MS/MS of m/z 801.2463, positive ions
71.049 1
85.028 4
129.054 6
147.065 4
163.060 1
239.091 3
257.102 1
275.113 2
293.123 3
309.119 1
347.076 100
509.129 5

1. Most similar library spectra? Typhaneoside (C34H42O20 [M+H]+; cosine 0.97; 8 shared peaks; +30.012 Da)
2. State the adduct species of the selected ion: [M+H]+
3. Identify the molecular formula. C35H44O21
4. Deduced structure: COc1cc(-c2oc3cc(O)c(OC)c(O)c3c(=O)c2OC2OC(COC3OC(C)C(O)C(O)C3O)C(O)C(O)C2OC2OC(C)C(O)C(O)C2O)ccc1O
5. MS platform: Orbitrap ID-X
6. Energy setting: 15% (normalized)
